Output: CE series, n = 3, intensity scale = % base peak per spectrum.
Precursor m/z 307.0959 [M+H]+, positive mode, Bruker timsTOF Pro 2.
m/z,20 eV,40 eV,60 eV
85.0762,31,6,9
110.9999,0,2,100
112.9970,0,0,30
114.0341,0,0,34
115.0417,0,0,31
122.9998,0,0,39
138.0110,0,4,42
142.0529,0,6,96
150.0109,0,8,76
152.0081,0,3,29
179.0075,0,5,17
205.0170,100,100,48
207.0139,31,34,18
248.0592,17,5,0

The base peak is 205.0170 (C10H6ClN2O+) when the collision energy is low and 110.9999 (C6H4Cl+) when it is high.
1. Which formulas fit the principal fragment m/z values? 248.0592 C12H11ClN3O+; 205.0170 C10H6ClN2O+; 142.0529 C9H6N2+; 110.9999 C6H4Cl+; 85.0762 C4H9N2+
2. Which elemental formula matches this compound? C14H15ClN4O2
3. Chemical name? N-(2-{[1-(4-chlorophenyl)-1H-pyrazol-4-yl]formamido}ethyl)acetamide
4. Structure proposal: CC(=O)NCCNC(=O)c1cnn(-c2ccc(Cl)cc2)c1
